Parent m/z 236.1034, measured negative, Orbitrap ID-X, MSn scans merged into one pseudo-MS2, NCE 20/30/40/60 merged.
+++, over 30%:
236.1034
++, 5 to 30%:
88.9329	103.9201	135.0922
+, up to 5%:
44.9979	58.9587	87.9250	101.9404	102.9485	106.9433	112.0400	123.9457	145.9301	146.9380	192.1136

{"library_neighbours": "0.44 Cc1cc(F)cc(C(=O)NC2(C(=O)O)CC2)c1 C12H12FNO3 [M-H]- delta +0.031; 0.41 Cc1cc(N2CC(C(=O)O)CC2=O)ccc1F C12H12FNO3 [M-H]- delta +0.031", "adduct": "[M-H]-", "formula": "C11H15N3O3", "fragments": "135.0922 C8H11N2-", "smiles": "Cc1c(C2C(C(=O)O)CC(=O)N2C)cnn1C", "name": "2-(1,5-dimethyl-1H-pyrazol-4-yl)-1-methyl-5-oxopyrrolidine-3-carboxylic acid"}
